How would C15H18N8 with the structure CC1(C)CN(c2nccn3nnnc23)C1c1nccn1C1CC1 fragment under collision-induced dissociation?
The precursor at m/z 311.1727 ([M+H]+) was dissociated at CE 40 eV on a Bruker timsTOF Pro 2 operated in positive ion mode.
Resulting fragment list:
|n|Mass|Abundance|assignment|
|:-:|:-:|:-:|:-:|
|1|163.1237|100|C10H15N2+|
|2|147.0921|3|C9H11N2+|
|3|133.0766|4|C8H9N2+|
|4|122.0844|27|C7H10N2+|
|5|121.0765|5|C7H9N2+|
|6|121.0516|11||
|7|107.0609|7|C6H7N2+|
|8|94.0405|11||
|9|82.0661|5|C5H8N+|
|10|82.0534|3|C4H6N2+|
CCS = 169.1
